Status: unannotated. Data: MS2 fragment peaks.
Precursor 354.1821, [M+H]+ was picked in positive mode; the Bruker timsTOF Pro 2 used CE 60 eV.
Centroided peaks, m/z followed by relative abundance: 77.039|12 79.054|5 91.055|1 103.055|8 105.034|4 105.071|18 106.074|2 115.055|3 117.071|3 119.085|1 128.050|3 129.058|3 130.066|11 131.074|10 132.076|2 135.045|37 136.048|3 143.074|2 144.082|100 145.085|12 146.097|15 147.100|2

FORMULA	C20H23N3O3
NAME	3-[(1,3-dioxaindan-5-yl)methyl]-3-methyl-1-(2-methyl-1,2,3,4-tetrahydroisoquinolin-4-yl)urea
SMILES	C1Oc2ccc(CN(C)C(=O)NC3CN(C)Cc4ccccc43)cc2O1
